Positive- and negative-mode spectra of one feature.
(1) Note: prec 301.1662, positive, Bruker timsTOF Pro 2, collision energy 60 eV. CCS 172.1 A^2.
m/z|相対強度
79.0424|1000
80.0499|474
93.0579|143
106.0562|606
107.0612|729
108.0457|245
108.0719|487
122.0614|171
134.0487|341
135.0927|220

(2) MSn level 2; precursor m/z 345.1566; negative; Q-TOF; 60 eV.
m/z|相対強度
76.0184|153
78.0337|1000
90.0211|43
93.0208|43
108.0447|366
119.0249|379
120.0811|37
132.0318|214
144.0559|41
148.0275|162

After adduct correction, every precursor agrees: 300.1589 from 301.1662 as [M+H]+, 300.1584 from 345.1566 as [M+HCOO]-.
1. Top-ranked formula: C16H20N4O2
2. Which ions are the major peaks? from the [M+HCOO]- precursor, 148.0275 C7H4N2O2-, 119.0249 C6H3N2O-, 108.0447 C6H6NO-, 78.0337 C5H4N-, 76.0184 C5H2N-
3. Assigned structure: CCC(NC(=O)NCc1ccc(OC)nc1)c1ccncc1
